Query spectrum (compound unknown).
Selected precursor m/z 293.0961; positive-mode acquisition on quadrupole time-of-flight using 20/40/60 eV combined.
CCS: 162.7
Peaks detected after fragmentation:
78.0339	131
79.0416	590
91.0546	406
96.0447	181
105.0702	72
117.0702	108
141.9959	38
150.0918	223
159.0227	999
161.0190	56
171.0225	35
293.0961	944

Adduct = [M+H]+
Formula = C14H16N2O3S
Smiles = n1cccc(S(=O)(=O)NC(CO)Cc2ccccc2)c1
